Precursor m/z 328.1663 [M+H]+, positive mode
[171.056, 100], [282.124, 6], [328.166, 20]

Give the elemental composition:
C18H21N3O3
Annotation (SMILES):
CCOC(=O)C1CCCN(C(=O)c2ccc(-n3cccn3)cc2)C1
MS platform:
Bruker timsTOF Pro 2
Which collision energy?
20 eV
Collision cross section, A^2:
179.6
